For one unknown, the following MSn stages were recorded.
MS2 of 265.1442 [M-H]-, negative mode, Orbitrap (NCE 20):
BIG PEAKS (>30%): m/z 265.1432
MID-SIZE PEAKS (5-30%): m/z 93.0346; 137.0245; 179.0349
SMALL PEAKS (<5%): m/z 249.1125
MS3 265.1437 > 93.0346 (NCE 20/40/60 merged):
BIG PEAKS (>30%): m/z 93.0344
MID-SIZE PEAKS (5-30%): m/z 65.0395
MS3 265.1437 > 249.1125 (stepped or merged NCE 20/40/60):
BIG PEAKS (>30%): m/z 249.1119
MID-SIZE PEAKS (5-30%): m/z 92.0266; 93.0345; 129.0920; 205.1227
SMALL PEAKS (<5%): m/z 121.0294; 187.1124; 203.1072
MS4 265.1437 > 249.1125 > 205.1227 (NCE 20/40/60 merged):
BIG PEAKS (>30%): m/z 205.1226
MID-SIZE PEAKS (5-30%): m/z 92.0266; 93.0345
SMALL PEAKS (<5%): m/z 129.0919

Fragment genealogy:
C15H21O4- -(C9H16O3)-> C6H5O-
C15H21O4- -(CH4)-> C14H17O4- -(CO2)-> C13H17O2-
From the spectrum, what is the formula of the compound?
C15H22O4
Class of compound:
Prenol lipids / Sesquiterpenoids
Biosynthetic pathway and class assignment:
Terpenoids / Sesquiterpenoids
Molecular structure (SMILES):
CC(C)CCCC(C)(O)c1ccc(C(=O)O)cc1O
Proposed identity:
S-Sydonic acid
Organisms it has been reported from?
Aspergillus sydowii, Penicillium expansum, Penicillium aculeatum
